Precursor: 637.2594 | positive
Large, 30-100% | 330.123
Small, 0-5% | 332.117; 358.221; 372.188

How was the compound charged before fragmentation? [2M+Na]+. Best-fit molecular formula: C17H22ClNO2. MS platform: Bruker timsTOF Pro 2. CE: 20 eV. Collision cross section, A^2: 260.0.
